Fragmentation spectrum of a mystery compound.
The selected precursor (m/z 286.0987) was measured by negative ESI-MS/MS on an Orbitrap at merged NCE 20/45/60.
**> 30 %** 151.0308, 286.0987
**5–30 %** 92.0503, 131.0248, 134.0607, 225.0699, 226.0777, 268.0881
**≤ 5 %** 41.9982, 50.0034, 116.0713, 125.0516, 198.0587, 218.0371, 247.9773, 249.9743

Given [M-H]-, one obtains M = 286.0987 + 1.0073 = 287.1060 Da.
Against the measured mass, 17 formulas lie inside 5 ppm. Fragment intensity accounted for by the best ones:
C18H13N3O +0.4 ppm, 41%
C8H11F2N9O +1.8 ppm, 79%
C10H17N5O3S +2.7 ppm, 44%
C8H22N3O4PS -3.1 ppm, 38%
C15H14FN3O2 -3.6 ppm, 96%
Of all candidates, C15H14FN3O2 explains the product ions best (-3.6 ppm, RDBE 10).
Annotated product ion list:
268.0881 C15H11FN3O-, loss of water (H2O)
151.0308 C7H4FN2O-, loss of C8H9NO
134.0607 C8H8NO-, loss of C7H5FN2O
131.0248 C7H3N2O-, loss of C8H10FNO
92.0503 C6H6N-, loss of C9H7FN2O2
Annotation: CC(=O)Nc1ccc(C(=O)Nc2ccc(F)cc2N)cc1, C15H14FN3O2
